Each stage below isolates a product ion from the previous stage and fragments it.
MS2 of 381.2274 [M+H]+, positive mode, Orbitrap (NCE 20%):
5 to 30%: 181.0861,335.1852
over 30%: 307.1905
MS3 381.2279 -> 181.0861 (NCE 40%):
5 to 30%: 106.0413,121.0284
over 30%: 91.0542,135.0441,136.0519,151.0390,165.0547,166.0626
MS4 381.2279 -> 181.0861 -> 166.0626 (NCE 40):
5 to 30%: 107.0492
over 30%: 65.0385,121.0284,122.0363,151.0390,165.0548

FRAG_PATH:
C21H33O6+ -(C11H20O3)-> C10H13O3+ -(CH3)-> C9H10O3+
From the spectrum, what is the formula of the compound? C21H32O6. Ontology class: Organic oxygen compounds > Organooxygen compounds > Carbonyl compounds. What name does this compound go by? Ethyl 2-(2,3,4-trimethoxy-6-(1-octanoyl)phenyl)acetate. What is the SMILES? CCCCCCCC(=O)c1cc(OC)c(OC)c(OC)c1CC(=O)OCC.
